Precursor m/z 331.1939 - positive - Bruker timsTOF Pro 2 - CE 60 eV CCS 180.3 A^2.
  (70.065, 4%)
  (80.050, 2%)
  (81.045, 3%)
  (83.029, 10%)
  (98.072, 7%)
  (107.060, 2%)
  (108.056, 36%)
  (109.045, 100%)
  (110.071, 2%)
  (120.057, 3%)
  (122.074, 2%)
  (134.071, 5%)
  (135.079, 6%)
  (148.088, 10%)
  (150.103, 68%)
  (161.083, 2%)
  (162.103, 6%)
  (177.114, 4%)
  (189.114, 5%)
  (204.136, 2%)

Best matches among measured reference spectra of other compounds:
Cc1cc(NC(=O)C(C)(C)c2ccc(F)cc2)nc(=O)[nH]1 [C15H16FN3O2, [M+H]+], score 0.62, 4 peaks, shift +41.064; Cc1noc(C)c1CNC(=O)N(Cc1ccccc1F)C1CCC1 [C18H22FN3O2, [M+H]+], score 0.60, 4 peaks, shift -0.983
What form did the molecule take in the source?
[M+H]+
Candidate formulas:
C18H23FN4O (+3.1 ppm), C19H32Cl2 (-4.5 ppm), C18H31FS2 (+4.5 ppm); 28 CHNOPSFCl formulas within 10 ppm
Provide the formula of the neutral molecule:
C18H23FN4O
Proposed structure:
CC(Cc1ccccc1F)NC1CCCN(c2ccn(C)n2)C1=O
What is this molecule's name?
3-{[1-(2-fluorophenyl)propan-2-yl]amino}-1-(1-methyl-1H-pyrazol-3-yl)piperidin-2-one
